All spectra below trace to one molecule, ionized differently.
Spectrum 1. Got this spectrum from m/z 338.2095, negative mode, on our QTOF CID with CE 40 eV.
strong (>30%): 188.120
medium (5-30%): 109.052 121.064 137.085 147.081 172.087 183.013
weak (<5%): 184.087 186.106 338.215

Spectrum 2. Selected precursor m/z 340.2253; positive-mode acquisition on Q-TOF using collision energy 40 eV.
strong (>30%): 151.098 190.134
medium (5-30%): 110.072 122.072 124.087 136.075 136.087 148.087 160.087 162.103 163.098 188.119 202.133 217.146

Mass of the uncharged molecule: 339.2168 from 338.2095 as [M-H]-; 339.2180 from 340.2253 as [M+H]+.
Q: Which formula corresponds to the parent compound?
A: C18H25N7
Q: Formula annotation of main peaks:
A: from the [M-H]- precursor, 188.120 C11H14N3-; 172.087 C10H10N3-; 147.081 C8H9N3-; 137.085 C6H9N4-; 109.052 C4H5N4-
Q: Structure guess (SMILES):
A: CCNc1nccnc1N1CC(c2nc(C3CC3)n[nH]2)C(C2CC2)C1
